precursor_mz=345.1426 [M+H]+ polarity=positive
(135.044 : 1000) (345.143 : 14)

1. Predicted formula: C16H19F3N2O3
2. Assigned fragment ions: 135.044 C8H7O2+
3. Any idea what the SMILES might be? COc1ccccc1C(=O)N1CC(NC(C)=O)CCC1C(F)(F)F
4. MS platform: Bruker timsTOF Pro 2
5. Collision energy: 20 eV
6. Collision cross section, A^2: 169.8
